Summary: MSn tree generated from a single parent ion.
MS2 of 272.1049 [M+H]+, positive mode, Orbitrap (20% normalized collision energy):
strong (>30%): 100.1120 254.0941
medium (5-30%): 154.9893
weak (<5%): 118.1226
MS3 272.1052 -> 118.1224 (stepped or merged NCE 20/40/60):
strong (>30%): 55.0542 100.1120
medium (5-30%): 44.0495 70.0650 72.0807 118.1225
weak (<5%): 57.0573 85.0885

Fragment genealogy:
C13H19ClNO3+ -(C7H3ClO2)-> C6H16NO+
{"formula": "C13H18ClNO3", "smiles": "CCN(CC(C)(C)O)C(=O)c1cc(Cl)ccc1O"}
